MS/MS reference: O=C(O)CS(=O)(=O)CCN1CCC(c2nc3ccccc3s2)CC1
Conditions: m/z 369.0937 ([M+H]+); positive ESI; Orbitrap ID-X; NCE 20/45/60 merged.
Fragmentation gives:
83.0727(142) [C5H9N+]
96.0806(849) [C6H10N+]
108.0807(102) [C7H10N+]
136.0214(118) [C7H6NS+]
162.0372(201) [C9H8NS+]
175.0450(102) [C10H9NS+]
176.0529(117) [C10H10NS+]
188.0528(541) [C11H10NS+]
202.0684(280) [C12H12NS+]
231.0950(486) [C13H15N2S+]
245.1106(89) [C14H17N2S+]
369.0933(999) [C16H21N2O4S2+]
